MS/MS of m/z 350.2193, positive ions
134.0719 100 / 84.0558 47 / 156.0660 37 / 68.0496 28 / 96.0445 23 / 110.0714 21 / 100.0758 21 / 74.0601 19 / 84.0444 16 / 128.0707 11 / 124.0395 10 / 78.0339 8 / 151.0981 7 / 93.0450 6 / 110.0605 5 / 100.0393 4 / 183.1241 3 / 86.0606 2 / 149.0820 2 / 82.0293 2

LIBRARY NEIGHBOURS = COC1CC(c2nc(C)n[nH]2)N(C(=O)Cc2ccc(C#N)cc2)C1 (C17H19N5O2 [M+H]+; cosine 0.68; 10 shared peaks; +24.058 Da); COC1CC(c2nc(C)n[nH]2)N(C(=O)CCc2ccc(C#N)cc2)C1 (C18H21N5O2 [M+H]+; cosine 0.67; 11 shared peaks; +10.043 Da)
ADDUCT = [M+H]+
CANDIDATE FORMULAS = C17H27N5O3 (+1.8 ppm), C17H35NO2S2 (+3.2 ppm), C22H27N3O (-9.7 ppm); 19 CHNOPSFCl formulas within 10 ppm
FORMULA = C17H27N5O3
FRAGMENTS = 156.0660 C7H10NO3+, 134.0719 C7H8N3+, 84.0558 C3H6N3+
RDBE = 7
SMILES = COC1CC(c2nc(C)n[nH]2)N(C(=O)C2CC(=O)N(C(C)(C)C)C2)C1
INSTRUMENT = Bruker timsTOF Pro 2
COLLISION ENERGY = 60 eV
CCS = 180.8
